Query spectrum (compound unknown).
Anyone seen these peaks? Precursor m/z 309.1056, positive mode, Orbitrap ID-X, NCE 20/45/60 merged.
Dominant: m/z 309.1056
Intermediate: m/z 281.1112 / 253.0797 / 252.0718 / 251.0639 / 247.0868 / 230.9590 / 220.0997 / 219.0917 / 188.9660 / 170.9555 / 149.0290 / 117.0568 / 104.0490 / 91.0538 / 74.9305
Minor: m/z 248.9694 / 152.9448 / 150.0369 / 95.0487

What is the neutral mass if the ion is [M+H]+? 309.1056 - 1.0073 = 308.0983 Da.
25 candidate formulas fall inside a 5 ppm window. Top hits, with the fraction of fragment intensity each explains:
C18H16N2OS 0.0 ppm, 67%
C12H15F3N2O4 -0.2 ppm, 54%
C10H12N8O4 +0.6 ppm, 54%
C8H14F2N8OS +1.3 ppm, 67%
C10H20N4O3S2 +2.1 ppm, 52%
Coverage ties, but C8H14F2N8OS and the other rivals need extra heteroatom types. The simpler C18H16N2OS is right (0.0 ppm; RDBE 12).
Here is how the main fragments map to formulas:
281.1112 C17H17N2S+, loss of carbon monoxide (CO)
253.0797 C15H13N2S+, loss of C3H4O
252.0718 C15H12N2S+, loss of C3H5O
251.0639 C15H11N2S+, loss of C3H6O
247.0868 C16H11N2O+, loss of C2H6S
220.0997 C15H12N2+, loss of C3H5OS
219.0917 C15H11N2+, loss of C3H6OS
Structure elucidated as c1(SCC)ccc(-c2nn(-c3ccccc3)cc2C=O)cc1; its formula is C18H16N2OS.
